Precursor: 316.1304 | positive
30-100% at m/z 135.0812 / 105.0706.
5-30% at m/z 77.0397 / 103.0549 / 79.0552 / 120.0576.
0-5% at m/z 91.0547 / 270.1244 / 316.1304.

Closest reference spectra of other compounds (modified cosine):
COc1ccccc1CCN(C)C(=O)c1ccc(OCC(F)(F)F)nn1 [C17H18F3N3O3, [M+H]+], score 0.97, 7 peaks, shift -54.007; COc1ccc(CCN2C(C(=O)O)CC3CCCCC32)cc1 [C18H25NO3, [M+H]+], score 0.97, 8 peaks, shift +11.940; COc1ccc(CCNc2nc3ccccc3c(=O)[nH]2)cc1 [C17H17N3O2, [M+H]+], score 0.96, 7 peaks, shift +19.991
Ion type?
[M+H]+
Which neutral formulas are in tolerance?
C16H17N3O4 (+3.9 ppm), C14H19F2N3OS (+4.6 ppm), C11H23FNO6P (-5.0 ppm), C16H18ClN5 (-6.2 ppm); 43 CHNOPSFCl formulas within 10 ppm
Elemental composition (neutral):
C16H17N3O4
Product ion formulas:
135.0812 C9H11O+, 120.0576 C6H6N3+, 105.0706 C8H9+, 103.0549 C8H7+, 91.0547 C7H7+, 79.0552 C6H7+, 77.0397 C6H5+
Any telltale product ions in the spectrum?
91.0547 = benzyl/tropylium, 77.0397 = phenyl
Output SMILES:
COc1ccccc1CCN(C)C(=O)c1cnc(C(=O)O)cn1
Chemical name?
5-{[2-(2-methoxyphenyl)ethyl](methyl)carbamoyl}pyrazine-2-carboxylic acid
Which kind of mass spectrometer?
Bruker timsTOF Pro 2
Collision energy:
stepped 20/40/60 eV
CCS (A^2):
166.5
